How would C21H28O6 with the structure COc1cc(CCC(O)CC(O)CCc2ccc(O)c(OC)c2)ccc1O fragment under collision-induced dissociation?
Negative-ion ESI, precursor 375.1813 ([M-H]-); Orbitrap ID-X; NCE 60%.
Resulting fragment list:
**small peaks (up to 5%)** 108.0212 [C6H4O2-], 161.0605 [C10H9O2-], 162.0678 [C10H10O2-], 163.0397 [C9H7O3-], 164.0474 [C9H8O3-], 165.0552 [C9H9O3-]
**mid-size peaks (5 to 30%)** 109.0290 [C6H5O2-], 121.0291 [C7H5O2-], 122.0369 [C7H6O2-], 134.0369 [C8H6O2-], 149.0604 [C9H9O2-]
**big peaks (over 30%)** 135.0448 [C8H7O2-]
